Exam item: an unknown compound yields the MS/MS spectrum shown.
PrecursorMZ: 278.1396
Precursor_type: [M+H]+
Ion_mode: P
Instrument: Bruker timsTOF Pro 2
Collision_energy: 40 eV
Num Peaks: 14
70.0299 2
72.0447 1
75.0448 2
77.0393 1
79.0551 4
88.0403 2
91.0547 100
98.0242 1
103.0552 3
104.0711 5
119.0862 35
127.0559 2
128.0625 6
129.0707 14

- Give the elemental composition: C15H19NO4
- Please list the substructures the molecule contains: ester; amide; alcohol; methoxy; benzene ring
- What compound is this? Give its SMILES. COC(=O)CCNC(=O)C1(c2ccccc2)CC(O)C1
